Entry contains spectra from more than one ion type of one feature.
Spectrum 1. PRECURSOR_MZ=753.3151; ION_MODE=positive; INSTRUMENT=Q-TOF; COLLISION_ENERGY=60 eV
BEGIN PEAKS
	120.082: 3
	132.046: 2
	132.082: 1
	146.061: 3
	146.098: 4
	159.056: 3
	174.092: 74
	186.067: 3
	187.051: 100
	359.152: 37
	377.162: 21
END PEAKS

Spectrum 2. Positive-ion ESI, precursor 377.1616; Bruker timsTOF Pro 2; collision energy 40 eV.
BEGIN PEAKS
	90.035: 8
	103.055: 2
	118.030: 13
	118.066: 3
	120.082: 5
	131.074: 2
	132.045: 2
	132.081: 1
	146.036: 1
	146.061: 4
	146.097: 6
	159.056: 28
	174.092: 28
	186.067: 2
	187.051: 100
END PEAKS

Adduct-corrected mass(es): 376.1539 from 753.3151 as [2M+H]+; 376.1543 from 377.1616 as [M+H]+.
FORMULA: C21H20N4O3
FRAGMENTS: from the [M+H]+ precursor, 187.051 C10H7N2O2+; 174.092 C11H12NO+; 159.056 C9H7N2O+; 118.030 C7H4NO+; 90.035 C6H4N+
SMILES: Cc1ccc(N2CCC(NC(=O)c3cccc(-c4nnc(C)o4)c3)C2=O)cc1
